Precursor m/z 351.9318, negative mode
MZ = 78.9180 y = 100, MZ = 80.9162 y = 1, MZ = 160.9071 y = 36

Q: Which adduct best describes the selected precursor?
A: [M-H]-
Q: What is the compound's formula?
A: C10H12BrNO4S2
Q: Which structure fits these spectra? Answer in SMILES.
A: CC1CCN(S(=O)(=O)c2sccc2Br)C1C(=O)O
Q: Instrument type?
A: Bruker timsTOF Pro 2
Q: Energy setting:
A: 60 eV
Q: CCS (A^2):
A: 252.7
